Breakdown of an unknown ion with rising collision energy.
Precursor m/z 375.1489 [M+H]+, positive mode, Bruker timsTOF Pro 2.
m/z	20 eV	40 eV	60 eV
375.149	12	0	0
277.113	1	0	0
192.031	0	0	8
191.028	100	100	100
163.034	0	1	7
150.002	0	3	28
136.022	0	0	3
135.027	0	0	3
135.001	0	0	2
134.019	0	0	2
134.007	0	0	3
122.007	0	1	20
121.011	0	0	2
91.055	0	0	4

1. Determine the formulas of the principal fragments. 191.028 C9H7N2OS+
2. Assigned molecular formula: C18H22N4O3S
3. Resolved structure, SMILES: c1ccsc1-c1nn(C)cc1C(=O)N1CCN(C(=O)C2CCCO2)CC1
